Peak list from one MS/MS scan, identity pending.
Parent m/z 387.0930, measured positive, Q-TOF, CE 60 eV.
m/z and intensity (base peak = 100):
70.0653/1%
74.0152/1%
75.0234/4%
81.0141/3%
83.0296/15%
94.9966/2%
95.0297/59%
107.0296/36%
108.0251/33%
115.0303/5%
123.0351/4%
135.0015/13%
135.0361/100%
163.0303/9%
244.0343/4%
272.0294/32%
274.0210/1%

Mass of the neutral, [M+H]+ basis: 387.0930 - 1.0073 = 386.0857 Da
Taking C18H15FN4O3S from the 183 candidates at 10 ppm (+2.2 ppm error, RDBE 13).
Subformula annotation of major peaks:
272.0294 C13H7FN3OS+, loss of C5H9NO2
244.0343 C12H7FN3S+, loss of C6H9NO3
135.0015 C6H3N2S+, loss of C12H13FN2O3
95.0297 C6H4F+, loss of C12H12N4O3S
75.0234 C6H3+, loss of C12H13FN4O3S
Give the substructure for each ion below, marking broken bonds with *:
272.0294 *C(=O)c1nc(-c2cccs2)n(-c2cccc(F)c2)n1
244.0343 *c1nc(-c2cccs2)n(-c2cccc(F)c2)n1
95.0297 *c1cccc(F)c1
75.0234 *c1cccc(*)c1
Compound: O=C(O)C1CCCN1C(=O)c1nc(-c2cccs2)n(-c2cccc(F)c2)n1; Formula: C18H15FN4O3S
